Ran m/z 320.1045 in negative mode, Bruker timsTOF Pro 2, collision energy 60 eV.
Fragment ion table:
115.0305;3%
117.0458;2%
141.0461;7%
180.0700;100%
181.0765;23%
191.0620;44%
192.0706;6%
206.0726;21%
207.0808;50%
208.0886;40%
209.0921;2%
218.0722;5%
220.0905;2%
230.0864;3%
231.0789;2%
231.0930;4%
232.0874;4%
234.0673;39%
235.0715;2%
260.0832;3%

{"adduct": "[M-H]-", "formula": "C18H15N3O3", "precursor_ion": "C18H14N3O3-", "fragments": "234.0673 C14H8N3O-; 208.0886 C13H10N3-; 206.0726 C13H8N3-; 192.0706 C13H8N2-; 191.0620 C13H7N2-", "rdbe": "13", "name": "2-{[3-(1H-1,3-benzodiazol-2-yl)phenyl]carbamoyl}cyclopropane-1-carboxylic acid", "smiles": "O=C(Nc1cccc(-c2nc3ccccc3[nH]2)c1)C1CC1C(=O)O"}
